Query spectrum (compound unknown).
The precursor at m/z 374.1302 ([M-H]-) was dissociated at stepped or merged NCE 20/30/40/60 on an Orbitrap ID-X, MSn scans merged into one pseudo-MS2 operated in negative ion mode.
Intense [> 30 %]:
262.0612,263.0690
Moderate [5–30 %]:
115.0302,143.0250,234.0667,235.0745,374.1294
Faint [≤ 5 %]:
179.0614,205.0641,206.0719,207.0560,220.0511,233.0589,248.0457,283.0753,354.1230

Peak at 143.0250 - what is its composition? C8H3N2O-
What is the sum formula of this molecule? C22H18FN3O2
2D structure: Cc1cc(F)c(Nc2ncnc3cc(OCc4ccccc4)ccc23)cc1O
